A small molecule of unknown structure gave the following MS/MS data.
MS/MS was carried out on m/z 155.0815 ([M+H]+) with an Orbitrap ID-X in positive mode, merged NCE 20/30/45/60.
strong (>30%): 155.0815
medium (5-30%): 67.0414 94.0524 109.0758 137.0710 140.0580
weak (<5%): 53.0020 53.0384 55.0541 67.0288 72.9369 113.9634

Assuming [M+H]+, what neutral mass results? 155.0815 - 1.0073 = 154.0742 Da.
At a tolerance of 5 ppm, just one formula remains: C7H10N2O2, with 0.0 ppm error and an RDBE of 4.
Going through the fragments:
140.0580 C6H8N2O2+, loss of a methyl radical (CH3)
137.0710 C7H9N2O+, loss of water (H2O)
109.0758 C6H9N2+, loss of formic acid (or H2O + CO) (CH2O2)
94.0524 C5H6N2+, loss of C2H5O2
67.0288 C3H3N2+, loss of C4H8O2
Substructure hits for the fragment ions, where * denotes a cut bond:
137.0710 *C(=O)c1cc(C(C)C)[nH]n1
109.0758 *c1cc(C(C)C)[nH]n1
67.0288 *c1cc(*)[nH]n1
Output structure CC(C)c1cc(C(=O)O)n[nH]1, formula C7H10N2O2.
